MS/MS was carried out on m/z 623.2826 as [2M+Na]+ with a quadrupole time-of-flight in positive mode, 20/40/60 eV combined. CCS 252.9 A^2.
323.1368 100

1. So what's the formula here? C17H20N2O3
2. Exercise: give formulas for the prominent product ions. 323.1368 C17H20N2NaO3+
